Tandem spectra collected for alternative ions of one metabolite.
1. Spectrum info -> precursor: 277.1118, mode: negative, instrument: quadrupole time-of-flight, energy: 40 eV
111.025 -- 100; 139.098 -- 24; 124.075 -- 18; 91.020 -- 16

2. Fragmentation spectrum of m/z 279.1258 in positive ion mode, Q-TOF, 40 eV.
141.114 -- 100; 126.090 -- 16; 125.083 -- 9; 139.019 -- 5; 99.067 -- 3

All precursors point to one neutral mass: 278.1191 from 277.1118 as [M-H]-; 278.1185 from 279.1258 as [M+H]+.
Question: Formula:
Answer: C13H15FN4O2
Question: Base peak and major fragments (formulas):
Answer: from the [M+H]+ precursor, 141.114 C6H13N4+, 139.019 C7H4FO2+, 125.083 C5H9N4+
Question: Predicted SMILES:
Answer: CC(C)c1nc(NC(=O)c2c(O)cccc2F)n(C)n1
